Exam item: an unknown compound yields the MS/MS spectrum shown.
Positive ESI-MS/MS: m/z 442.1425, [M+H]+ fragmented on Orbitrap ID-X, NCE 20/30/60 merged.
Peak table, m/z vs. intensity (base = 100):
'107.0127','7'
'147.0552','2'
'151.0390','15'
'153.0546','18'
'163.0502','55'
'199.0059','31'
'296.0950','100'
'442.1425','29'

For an [M+H]+ ion, the uncharged species has mass 442.1425 - 1.0073 = 441.1352 Da.
Mass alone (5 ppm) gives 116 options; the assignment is C22H23N3O5S, error -1.4 ppm, RDBE 13.
Working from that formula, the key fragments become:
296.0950 C14H18NO4S+, loss of C8H6N2O
199.0059 C8H7O4S+, loss of C14H17N3O
107.0127 C6H3O2+, loss of C16H21N3O3S
Give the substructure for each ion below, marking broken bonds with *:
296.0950 *CC1CCN(S(=O)(=O)c2ccc3c(c2)OCCO3)CC1
199.0059 *S(=O)(=O)c1ccc2c(c1)OCCO2
Match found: C22H23N3O5S / O=c1c2ccccc2ncn1CC1CCN(S(=O)(=O)c2ccc3c(c2)OCCO3)CC1
